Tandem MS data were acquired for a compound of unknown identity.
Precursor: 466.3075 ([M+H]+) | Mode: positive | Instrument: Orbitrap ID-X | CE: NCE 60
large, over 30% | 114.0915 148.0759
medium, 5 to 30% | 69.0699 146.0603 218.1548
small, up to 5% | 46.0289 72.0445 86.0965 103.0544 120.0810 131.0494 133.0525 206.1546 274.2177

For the [M+H]+ case the neutral comes to 466.3075 - 1.0073 = 465.3002 Da.
33 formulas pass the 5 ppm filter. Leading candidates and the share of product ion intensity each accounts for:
C25H40FN3O4 -0.1 ppm, 100%
C21H39N9OS +0.9 ppm, 100%
C26H44NO4P -1.2 ppm, 100%
C27H44ClNO3 -1.6 ppm, 100%
C28H39N3O3 +2.3 ppm, 100%
Coverage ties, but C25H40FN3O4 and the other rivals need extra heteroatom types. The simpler C28H39N3O3 is right (+2.3 ppm; RDBE 11).
Fragment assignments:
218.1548 C14H20NO+, loss of C14H20N2O2
148.0759 C9H10NO+, loss of C19H30N2O2
146.0603 C9H8NO+, loss of C19H32N2O2
114.0915 C6H12NO+, loss of C22H28N2O2
69.0699 C5H9+, loss of C23H31N3O3
Structural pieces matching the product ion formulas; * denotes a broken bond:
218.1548 *CN1CCC(C)(c2cccc(O)c2)C(C)C1
148.0759 *C1Cc2ccc(O)cc2CN1
146.0603 *C1Cc2ccc(O)cc2CN1
114.0915 *CC(NC(*)=O)C(C)C
Compound: JDTic. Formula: C28H39N3O3. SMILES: C1CN(CC(NC(=O)C2Cc3ccc(O)cc3CN2)C(C)C)CC(C)C1(C)c1cccc(O)c1.
How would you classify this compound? Phenylpiperidines
